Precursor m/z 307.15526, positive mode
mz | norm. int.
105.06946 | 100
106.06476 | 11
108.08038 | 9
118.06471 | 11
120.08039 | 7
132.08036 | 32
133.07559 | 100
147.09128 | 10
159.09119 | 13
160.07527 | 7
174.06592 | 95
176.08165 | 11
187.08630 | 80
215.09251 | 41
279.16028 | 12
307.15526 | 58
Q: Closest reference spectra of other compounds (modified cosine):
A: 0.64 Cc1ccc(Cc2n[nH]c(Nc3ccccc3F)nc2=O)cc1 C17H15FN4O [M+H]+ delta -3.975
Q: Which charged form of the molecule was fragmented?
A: [M+H]+
Q: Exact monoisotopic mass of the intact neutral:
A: 306.1481
Q: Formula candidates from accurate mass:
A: C18H18N4O (-0.3 ppm), C15H27FOS2 (-2.5 ppm), C15H19FN4O2 (-4.0 ppm), C11H15FN10 (+4.8 ppm); 15 CHNOPSFCl formulas within 5 ppm
Q: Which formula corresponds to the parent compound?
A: C18H18N4O
Q: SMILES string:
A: Cc1ccc(Cc2n[nH]c(N(C)c3ccccc3)nc2=O)cc1
Q: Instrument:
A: Orbitrap ID-X
Q: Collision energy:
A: NCE 45%
